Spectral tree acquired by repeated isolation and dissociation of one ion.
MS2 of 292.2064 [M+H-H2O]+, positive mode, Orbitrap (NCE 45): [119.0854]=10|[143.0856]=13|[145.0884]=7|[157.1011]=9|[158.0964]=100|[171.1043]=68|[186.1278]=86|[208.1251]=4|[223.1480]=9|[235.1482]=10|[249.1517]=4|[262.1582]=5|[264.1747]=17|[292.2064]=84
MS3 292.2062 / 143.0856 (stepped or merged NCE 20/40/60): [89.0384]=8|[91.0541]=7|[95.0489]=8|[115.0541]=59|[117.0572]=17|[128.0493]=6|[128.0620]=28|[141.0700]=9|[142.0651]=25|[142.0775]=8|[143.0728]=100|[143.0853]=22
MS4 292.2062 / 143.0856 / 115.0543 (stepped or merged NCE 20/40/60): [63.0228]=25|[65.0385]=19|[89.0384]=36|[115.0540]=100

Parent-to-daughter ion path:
C21H26N+, minus C10H15N gives C11H11+, minus C2H4 gives C9H7+
Formula	C21H27NO
Smiles	c1c(C)cc(C)cc1C(O)(c1cc(C)cc(C)c1)C1CCCN1
